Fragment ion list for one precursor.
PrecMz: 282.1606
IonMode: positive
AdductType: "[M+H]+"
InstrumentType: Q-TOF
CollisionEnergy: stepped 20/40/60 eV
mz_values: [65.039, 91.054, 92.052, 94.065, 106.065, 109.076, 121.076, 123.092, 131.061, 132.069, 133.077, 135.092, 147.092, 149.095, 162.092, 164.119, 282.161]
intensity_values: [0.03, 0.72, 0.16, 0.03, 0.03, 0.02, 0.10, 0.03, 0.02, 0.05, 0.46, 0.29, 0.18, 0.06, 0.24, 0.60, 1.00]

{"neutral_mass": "281.1528", "precursor_ion": "C17H20N3O+", "fragments": "164.119 C9H14N3+, 133.077 C8H9N2+, 91.054 C7H7+", "diagnostic_ions": "91.054 = benzyl/tropylium", "formula": "C17H19N3O", "rdbe": "10", "groups": "amide, benzene ring, pyridine", "smiles": "CN1CCN(C(=O)Cc2ccccc2)Cc2cccnc21"}
